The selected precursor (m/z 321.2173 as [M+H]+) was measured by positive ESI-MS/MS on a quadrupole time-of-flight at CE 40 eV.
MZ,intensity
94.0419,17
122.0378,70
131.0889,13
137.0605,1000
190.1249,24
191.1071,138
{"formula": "C18H28N2O3", "groups": "methoxy, secondary amine, tertiary amine, benzene ring, morpholine", "smiles": "COc1ccc(CNCC2CN(C)CCO2)cc1OCC1CC1", "name": "{[3-(cyclopropylmethoxy)-4-methoxyphenyl]methyl}[(4-methylmorpholin-2-yl)methyl]amine"}
